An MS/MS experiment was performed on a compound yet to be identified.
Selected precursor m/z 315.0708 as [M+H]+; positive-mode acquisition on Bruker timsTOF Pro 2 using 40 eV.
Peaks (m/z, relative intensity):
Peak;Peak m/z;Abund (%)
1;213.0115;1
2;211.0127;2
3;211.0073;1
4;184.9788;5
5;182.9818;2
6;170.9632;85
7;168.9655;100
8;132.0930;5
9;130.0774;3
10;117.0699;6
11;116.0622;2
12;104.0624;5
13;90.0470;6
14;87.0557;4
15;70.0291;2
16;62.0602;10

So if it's [M+H]+, the molecule itself is 315.0708 - 1.0073 = 314.0635 Da.
Allowing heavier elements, C13H19BrN2O2 fits at +1.7 ppm (RDBE 5).
Fragments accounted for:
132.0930 C10H12+, loss of C3H8BrN2O2
117.0699 C9H9+, loss of C4H11BrN2O2
87.0557 C3H7N2O+, loss of C10H13BrO
62.0602 C2H8NO+, loss of C11H12BrNO
Final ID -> C(NC(=O)NCCO)C(C)(C)c1cccc(Br)c1 | C13H19BrN2O2
